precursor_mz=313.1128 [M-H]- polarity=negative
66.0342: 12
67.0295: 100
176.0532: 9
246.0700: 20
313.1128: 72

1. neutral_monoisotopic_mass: 314.1201
2. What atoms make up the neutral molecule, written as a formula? C16H18N4OS
3. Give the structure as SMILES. C(CC(=O)NCCn1ccnc1)(c1ccsc1)n1cccc1
4. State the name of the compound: EiM08-39310
5. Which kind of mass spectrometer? Orbitrap ID-X
6. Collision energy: NCE 20%
